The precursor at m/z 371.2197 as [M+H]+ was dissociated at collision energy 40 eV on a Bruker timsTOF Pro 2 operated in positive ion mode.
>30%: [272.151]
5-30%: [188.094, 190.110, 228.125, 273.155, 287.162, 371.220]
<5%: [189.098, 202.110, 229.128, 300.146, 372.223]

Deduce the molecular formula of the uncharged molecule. C19H26N6O2. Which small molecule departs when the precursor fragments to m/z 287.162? C5H8O. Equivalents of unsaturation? 10. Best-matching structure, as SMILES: C1CCN(C(=O)CN(CC2CCCO2)c2ncnc3c2ncn3C2CC2)C1. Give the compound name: 2-[(9-cyclopropyl-9H-purin-6-yl)[(oxolan-2-yl)methyl]amino]-1-(pyrrolidin-1-yl)ethan-1-one.
